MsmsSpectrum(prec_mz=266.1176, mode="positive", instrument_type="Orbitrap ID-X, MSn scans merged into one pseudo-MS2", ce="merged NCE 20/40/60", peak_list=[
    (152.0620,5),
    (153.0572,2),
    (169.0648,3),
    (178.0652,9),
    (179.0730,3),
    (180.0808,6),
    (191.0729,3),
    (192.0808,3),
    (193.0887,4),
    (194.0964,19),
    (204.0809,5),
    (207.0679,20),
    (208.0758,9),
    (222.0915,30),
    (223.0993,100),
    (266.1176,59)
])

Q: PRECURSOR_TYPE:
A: [M+H]+
Q: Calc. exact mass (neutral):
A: 265.1103
Q: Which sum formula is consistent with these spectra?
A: C17H15NO2
Q: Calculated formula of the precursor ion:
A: C17H16NO2+
Q: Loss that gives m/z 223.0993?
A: C2H3O
Q: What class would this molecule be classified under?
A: Organoheterocyclic compounds > Quinolines and derivatives > Phenylquinolines
Q: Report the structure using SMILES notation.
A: COc1ccc2c(-c3ccc(O)c(C)c3)ccnc2c1
